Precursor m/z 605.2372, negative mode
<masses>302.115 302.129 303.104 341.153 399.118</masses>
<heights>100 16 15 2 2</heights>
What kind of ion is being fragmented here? [2M-H]-. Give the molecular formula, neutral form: C15H17N3O4. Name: N-methyl-1-(2-oxo-2,3-dihydro-1,3-benzoxazole-5-carbonyl)piperidine-2-carboxamide. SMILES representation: CNC(=O)C1CCCCN1C(=O)c1ccc2oc(=O)[nH]c2c1. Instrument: Bruker timsTOF Pro 2. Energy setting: stepped 20/40/60 eV. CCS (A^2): 240.0.
